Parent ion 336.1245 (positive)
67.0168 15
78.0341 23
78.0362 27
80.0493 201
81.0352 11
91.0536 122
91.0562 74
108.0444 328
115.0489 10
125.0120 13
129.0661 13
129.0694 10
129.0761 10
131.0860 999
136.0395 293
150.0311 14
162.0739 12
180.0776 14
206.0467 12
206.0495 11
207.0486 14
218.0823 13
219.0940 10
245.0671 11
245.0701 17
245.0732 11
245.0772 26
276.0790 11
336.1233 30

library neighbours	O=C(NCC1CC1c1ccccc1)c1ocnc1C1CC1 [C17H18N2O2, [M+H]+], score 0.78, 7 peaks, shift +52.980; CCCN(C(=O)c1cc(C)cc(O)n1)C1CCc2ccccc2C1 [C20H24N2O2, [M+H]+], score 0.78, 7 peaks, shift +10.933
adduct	[M+Na]+
formula	C15H23NO4S
fragments	131.0860 C10H11+; 91.0536 C7H7+
diagnostic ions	91.0536 = benzyl/tropylium
smiles	COC(COC)CS(=O)(=O)NC1CCCc2ccccc21
instrument	Bruker timsTOF Pro 2
collision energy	40 eV
ccs	177.2
